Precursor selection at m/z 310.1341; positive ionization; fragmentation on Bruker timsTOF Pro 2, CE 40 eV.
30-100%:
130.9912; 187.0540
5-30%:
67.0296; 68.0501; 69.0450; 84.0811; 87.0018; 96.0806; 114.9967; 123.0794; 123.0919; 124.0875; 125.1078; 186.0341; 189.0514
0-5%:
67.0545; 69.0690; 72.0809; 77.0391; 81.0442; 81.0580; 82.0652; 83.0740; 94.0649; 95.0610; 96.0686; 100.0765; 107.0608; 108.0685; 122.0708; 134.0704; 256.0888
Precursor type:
[M+H]+
Anyone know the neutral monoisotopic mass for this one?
309.1259
What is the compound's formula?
C13H19N5O2S
Report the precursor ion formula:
C13H20N5O2S+
Which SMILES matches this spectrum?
Cc1cc(C)nc(NS(=O)(=O)c2cn(CC(C)C)cn2)n1
